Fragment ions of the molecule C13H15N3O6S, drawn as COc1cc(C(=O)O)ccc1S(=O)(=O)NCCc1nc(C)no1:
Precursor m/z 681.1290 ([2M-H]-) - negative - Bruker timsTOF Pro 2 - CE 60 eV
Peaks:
+, 0-5%: m/z 201.069,198.034,188.056,97.043,93.037
++, 5-30%: m/z 212.039,97.041,93.034,77.041
+++, 30-100%: m/z 171.011,107.050
CCS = 235.7
